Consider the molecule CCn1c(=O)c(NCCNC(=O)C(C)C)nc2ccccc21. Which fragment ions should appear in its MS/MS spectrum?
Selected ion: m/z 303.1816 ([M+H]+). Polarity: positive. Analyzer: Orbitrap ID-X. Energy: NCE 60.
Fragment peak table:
MZ = [41.039,43.054,44.050,114.092,137.012,144.056,161.072,162.067,188.083,190.099,216.115]
int = [16,20,21,100,7,6,9,25,30,8,6]
assignment = ["C3H5+","C3H7+","C2H6N+","C6H12NO+","","C8H6N3+","C9H9N2O+","C8H8N3O+","C10H10N3O+","C10H12N3O+",""]
